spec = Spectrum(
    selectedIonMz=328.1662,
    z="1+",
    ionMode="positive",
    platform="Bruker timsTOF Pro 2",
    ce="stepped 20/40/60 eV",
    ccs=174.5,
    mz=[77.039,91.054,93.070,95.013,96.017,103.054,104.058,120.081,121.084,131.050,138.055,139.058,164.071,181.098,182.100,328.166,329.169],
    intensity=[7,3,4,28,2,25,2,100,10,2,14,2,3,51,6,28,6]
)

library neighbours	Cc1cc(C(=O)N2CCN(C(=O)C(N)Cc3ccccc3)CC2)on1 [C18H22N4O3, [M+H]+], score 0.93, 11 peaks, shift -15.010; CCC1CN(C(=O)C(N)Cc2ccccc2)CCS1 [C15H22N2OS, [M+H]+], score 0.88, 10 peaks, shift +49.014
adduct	[M+H]+
formula	C18H21N3O3
fragments	181.098 C9H13N2O2+; 138.055 C7H8NO2+; 120.081 C8H10N+; 103.054 C8H7+; 95.013 C5H3O2+; 93.070 C7H9+; 91.054 C7H7+; 77.039 C6H5+
groups	amide, primary amine, benzene ring, piperazine, furan
smiles	NC(Cc1ccccc1)C(=O)N1CCN(C(=O)c2ccco2)CC1
